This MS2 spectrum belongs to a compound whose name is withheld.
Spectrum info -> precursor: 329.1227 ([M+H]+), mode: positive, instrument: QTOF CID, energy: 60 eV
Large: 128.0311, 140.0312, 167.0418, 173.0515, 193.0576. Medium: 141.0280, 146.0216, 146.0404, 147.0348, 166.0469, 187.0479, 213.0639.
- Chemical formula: C14H15F3N4O2
- Anyone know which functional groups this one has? alcohol; aniline nitrogen; pyridine; pyrrolidine; pyrazole; trifluoromethyl
- Give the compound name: (3R,4R)-4-[(1-methyl-1H-pyrazol-4-yl)oxy]-1-[3-(trifluoromethyl)pyridin-2-yl]pyrrolidin-3-ol
- Connectivity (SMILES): Cn1cc(OC2CN(c3ncccc3C(F)(F)F)CC2O)cn1
